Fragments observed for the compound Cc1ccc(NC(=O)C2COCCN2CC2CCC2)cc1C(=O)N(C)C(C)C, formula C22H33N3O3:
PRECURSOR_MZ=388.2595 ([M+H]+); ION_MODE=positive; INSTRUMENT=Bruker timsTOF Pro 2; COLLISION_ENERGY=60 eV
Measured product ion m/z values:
    pk 69.0703 9 C5H9+
    pk 86.0603 100 C4H8NO+
    pk 106.0658 2 C7H8N+
    pk 108.0813 8 C7H10N+
    pk 134.0601 3 C8H8NO+
    pk 154.1233 40 C9H16NO+
